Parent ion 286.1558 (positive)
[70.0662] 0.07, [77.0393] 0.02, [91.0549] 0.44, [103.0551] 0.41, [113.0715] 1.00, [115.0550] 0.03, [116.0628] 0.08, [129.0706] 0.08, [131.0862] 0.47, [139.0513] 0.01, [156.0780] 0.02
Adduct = [M+H]+
Formula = C16H19N3O2
Diagnostic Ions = 77.0393 = phenyl
Smiles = Cc1nc(NC(=O)NC2(c3ccccc3)CCC2)oc1C
Instrument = Bruker timsTOF Pro 2
Collision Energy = 40 eV
Ccs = 167.3
